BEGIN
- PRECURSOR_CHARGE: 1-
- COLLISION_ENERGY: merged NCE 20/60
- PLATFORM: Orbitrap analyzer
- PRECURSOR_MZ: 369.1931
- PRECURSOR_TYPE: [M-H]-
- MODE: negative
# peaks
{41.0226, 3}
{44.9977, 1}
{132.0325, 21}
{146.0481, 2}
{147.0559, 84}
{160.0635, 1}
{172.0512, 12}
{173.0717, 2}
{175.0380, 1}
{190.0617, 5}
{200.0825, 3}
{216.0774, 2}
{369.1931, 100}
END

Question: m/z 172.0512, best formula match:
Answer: C9H6N3O-
Question: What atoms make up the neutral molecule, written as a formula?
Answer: C20H26N4O3
Question: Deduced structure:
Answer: Cn1c(=O)[nH]c2ccc(C(=O)NC3CCN(C(=O)C4CCCCC4)C3)cc21
